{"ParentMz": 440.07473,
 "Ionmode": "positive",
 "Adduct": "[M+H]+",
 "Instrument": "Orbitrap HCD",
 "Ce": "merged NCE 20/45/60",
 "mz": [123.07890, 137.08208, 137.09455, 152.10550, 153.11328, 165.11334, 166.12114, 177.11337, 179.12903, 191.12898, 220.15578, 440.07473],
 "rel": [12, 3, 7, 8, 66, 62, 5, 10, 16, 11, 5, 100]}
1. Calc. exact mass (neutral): 439.0678
2. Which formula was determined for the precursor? C17H23BrN5O2S+
3. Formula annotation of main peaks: 191.12898 C10H15N4+; 179.12903 C9H15N4+; 177.11337 C9H13N4+; 165.11334 C8H13N4+; 153.11328 C7H13N4+; 152.10550 C7H12N4+; 137.09455 C7H11N3+; 123.07890 C6H9N3+
4. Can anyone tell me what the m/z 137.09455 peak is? C7H11N3+
5. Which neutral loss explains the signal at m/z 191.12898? C7H8BrNO2S
6. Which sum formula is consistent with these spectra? C17H22BrN5O2S
7. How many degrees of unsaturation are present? 9
8. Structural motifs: aniline nitrogen, sulfonamide, benzene ring, piperazine, pyrimidine, aryl bromide
9. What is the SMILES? C1CN(S(=O)(=O)c2ccc(Br)cc2)CCN1c1nc(C)cc(N(C)C)n1
